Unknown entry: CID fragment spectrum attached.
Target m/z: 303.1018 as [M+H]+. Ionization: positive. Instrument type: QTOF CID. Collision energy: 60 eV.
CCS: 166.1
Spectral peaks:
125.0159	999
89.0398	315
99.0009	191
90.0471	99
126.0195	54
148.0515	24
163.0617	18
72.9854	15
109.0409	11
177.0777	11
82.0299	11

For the [M+H]+ case the neutral comes to 303.1018 - 1.0073 = 302.0945 Da.
Of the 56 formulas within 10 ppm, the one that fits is C15H15ClN4O (+3.6 ppm, RDBE 10).
Given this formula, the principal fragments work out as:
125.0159 C7H6Cl+, loss of C8H10N4O; chlorobenzyl
89.0398 C7H5+, loss of C8H11ClN4O
Compound: N-[(2-chlorophenyl)methyl]-N-ethyl-3-methyl-[1,2]oxazolo[5,4-d]pyrimidin-4-amine. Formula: C15H15ClN4O. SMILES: CCN(Cc1ccccc1Cl)c1ncnc2onc(C)c12.
